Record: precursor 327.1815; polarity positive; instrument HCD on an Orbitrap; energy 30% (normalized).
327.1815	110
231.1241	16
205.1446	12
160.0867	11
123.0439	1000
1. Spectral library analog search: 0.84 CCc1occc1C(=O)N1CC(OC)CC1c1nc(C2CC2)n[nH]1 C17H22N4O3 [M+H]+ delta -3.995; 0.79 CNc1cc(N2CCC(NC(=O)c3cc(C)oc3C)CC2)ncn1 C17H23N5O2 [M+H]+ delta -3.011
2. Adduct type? [M+H]+
3. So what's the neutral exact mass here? 326.1743
4. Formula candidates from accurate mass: C18H22N4O2 (-0.2 ppm), C15H26ClF3N2 (+1.7 ppm), C15H31FO2S2 (-2.2 ppm); 17 CHNOPSFCl formulas within 5 ppm
5. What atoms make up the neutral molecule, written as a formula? C18H22N4O2
6. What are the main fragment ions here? 123.0439 C7H7O2+
7. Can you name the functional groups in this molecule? amide, pyrrolidine, furan, pyrimidine
8. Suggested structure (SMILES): c1cnc(N2CC3CN(C(=O)c4cc(C)oc4C)CC3C2)nc1C
